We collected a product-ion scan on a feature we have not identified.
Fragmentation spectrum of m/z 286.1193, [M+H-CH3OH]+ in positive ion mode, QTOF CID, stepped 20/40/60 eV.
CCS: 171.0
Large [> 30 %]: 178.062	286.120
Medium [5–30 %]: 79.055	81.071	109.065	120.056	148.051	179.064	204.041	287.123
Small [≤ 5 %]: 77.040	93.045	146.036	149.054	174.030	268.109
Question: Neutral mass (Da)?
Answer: 317.1376
Question: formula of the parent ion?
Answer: C15H16N3O3+
Question: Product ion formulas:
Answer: 178.062 C8H8N3O2+; 148.051 C7H6N3O+; 120.056 C6H6N3+; 109.065 C7H9O+; 79.055 C6H7+
Question: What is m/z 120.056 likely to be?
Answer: C6H6N3+
Question: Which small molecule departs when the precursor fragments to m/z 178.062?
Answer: C7H8O
Question: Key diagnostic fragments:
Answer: 77.040 = phenyl
Question: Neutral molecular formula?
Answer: C16H19N3O4
Question: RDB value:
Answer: 9
Question: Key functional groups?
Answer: carboxylic acid, amide, methoxy, benzene ring, pyrazole
Question: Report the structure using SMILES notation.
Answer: O=C(CCc1ccccc1C(=O)O)Nc1cnn(CCOC)c1
